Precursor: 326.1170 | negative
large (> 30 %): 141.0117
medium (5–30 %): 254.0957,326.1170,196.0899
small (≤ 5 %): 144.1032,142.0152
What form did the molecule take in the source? [M-H]-. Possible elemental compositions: C12H23FNO6P (-1.3 ppm), C16H22ClNO4 (+1.7 ppm), C14H21N3O4S (-3.1 ppm), C22H17NO2 (-5.1 ppm); 50 CHNOPSFCl formulas within 10 ppm. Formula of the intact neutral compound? C16H22ClNO4. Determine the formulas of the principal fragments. 254.0957 C13H17ClNO2-, 196.0899 C11H15ClN-, 144.1032 C7H14NO2-, 141.0117 C7H6ClO-. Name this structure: 3-[2-(3-chloro-2-methylphenoxy)-N-(2-methylpropyl)acetamido]propanoic acid. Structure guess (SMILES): O=C(COc1cccc(Cl)c1C)N(CCC(=O)O)CC(C)C. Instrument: Bruker timsTOF Pro 2. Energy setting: 20/40/60 eV combined. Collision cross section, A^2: 181.4.
